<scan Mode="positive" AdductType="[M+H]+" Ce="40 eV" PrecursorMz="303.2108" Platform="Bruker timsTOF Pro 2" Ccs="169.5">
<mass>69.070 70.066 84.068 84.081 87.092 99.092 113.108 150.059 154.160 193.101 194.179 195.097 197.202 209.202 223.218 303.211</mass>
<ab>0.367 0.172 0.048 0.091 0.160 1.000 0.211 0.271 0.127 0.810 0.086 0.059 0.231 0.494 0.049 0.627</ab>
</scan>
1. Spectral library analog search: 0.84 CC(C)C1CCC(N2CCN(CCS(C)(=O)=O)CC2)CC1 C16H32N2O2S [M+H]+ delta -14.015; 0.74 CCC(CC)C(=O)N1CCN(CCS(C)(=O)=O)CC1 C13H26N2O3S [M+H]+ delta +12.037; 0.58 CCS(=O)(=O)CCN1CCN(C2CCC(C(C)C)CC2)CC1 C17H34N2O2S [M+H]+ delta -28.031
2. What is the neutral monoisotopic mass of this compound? 302.2028
3. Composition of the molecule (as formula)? C15H30N2O2S
4. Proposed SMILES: O=S(C)(=O)CCN1CCN(CC2CCCCCC2)CC1
